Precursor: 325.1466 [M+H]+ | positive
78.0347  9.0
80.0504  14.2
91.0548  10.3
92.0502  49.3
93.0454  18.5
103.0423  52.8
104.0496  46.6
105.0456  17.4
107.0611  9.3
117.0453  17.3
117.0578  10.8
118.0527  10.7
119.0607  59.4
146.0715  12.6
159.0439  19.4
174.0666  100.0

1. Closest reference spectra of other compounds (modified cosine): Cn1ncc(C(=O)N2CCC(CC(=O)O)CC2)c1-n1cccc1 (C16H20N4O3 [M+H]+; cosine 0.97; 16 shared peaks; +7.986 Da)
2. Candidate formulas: C18H17FN4O (+2.1 ppm), C10H21F5N4S (-4.3 ppm), C13H17F5N4 (+6.1 ppm); 44 CHNOPSFCl formulas within 10 ppm
3. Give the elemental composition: C18H17FN4O
4. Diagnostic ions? 91.0548 = benzyl/tropylium
5. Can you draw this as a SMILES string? O=C(c1cnn(C)c1-n1cccc1)N1CC(c2ccccc2F)C1
6. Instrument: Bruker timsTOF Pro 2
7. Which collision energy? 60 eV
8. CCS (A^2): 174.6
